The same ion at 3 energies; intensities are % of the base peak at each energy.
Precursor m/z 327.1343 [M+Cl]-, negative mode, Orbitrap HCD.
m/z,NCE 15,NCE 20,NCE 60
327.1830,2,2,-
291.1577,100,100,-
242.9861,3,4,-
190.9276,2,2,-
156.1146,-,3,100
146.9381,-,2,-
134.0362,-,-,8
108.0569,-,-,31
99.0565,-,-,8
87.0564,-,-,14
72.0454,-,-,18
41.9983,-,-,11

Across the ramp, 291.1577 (C13H19N6O2-) is the base peak at the low end and 156.1146 (C7H14N3O-) at the high end.
1. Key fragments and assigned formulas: 291.1577 C13H19N6O2-; 156.1146 C7H14N3O-; 108.0569 C5H6N3-; 87.0564 C3H7N2O-; 72.0454 C3H6NO-; 41.9983 CNO-
2. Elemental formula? C13H20N6O2
3. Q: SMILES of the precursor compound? CNC(=O)CN1CCN(C(=O)Nc2ccnnc2C)CC1
